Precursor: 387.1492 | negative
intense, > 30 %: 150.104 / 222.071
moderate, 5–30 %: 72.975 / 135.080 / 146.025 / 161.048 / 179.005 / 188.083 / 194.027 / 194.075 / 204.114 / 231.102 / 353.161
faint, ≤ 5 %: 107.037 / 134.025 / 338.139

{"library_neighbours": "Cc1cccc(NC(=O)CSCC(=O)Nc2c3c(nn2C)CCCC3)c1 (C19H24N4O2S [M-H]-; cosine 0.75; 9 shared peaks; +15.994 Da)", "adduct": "[M-H]-", "neutral_mass": "388.1569", "candidate_formulas": "C19H24N4O3S (-1.1 ppm), C20H30Cl2O3 (-1.9 ppm), C11H22F6N4O4 (+5.0 ppm); 113 CHNOPSFCl formulas within 10 ppm", "formula": "C19H24N4O3S", "fragments": "222.071 C10H12N3OS-, 150.104 C8H12N3-, 146.025 C8H4NO2-", "groups": "amide; methoxy; thioether; benzene ring; pyrazole", "smiles": "c1cc(NC(=O)CSCC(=O)Nc2c3c(nn2C)CCCC3)ccc1OC", "name": "2-({[(4-methoxyphenyl)carbamoyl]methyl}sulfanyl)-N-(2-methyl-4,5,6,7-tetrahydro-2H-indazol-3-yl)acetamide", "instrument": "Bruker timsTOF Pro 2", "collision_energy": "40 eV", "ccs": "195.6"}
